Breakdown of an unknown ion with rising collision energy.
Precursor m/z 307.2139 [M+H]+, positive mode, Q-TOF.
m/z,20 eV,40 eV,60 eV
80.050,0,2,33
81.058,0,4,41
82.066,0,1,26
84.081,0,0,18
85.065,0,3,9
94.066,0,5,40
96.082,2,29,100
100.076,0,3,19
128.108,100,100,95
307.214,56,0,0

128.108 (C7H14NO+) dominates at low energy and 96.082 (C6H10N+) at high energy.
Which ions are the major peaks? 128.108 C7H14NO+, 100.076 C5H10NO+, 96.082 C6H10N+, 94.066 C6H8N+, 84.081 C5H10N+, 82.066 C5H8N+, 81.058 C5H7N+, 80.050 C5H6N+
What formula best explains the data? C16H26N4O2
Connectivity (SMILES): COC1CC(CN(C)CC(=O)NCc2cccnc2)N(C)C1
